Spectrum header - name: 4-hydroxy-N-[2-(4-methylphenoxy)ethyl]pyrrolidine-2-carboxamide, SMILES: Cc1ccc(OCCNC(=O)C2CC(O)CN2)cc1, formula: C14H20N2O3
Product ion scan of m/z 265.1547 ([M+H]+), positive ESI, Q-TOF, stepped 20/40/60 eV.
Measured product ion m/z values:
mz,intensity,formula
68.0504,9,C4H6N+
86.0607,100,C4H8NO+
152.1077,25,C9H14NO+
265.1559,27,C14H21N2O3+
